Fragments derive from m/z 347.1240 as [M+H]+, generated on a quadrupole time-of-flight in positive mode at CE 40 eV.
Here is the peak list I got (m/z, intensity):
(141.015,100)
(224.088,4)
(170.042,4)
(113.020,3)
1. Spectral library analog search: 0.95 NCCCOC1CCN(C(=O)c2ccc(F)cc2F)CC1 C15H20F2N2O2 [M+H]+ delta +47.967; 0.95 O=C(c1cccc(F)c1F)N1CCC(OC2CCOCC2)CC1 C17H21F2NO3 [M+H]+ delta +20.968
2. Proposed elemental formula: C15H20F2N2O3S
3. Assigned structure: O=C(c1ccc(F)cc1F)N1CCC(N(C)S(=O)(=O)CC)CC1
